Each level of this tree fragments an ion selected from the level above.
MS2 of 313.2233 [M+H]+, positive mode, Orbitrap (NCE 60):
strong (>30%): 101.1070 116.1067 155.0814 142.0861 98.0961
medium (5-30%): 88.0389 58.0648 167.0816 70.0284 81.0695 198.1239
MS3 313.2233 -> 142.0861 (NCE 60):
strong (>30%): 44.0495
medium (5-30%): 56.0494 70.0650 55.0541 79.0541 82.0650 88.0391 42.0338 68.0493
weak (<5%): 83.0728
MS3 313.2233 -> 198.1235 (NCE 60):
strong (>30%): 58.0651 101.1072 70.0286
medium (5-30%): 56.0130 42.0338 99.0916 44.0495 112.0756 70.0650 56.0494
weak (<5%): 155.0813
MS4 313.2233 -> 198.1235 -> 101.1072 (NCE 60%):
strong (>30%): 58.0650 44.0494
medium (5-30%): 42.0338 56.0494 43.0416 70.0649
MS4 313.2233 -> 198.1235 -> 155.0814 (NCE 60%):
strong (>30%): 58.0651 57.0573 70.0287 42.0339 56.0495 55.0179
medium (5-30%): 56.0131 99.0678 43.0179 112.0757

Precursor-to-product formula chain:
C15H29N4O3+ -(C8H17N3O)-> C7H12NO2+
C15H29N4O3+ -(C6H13NO)-> C9H16N3O2+ -(C4H3NO2)-> C5H13N2+
C15H29N4O3+ -(C6H13NO)-> C9H16N3O2+ -(C2H5N)-> C7H11N2O2+
- Top-ranked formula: C15H28N4O3
- Write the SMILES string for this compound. CN1CCN(C(=O)CCNC(=O)N2CCCC(CO)C2)CC1
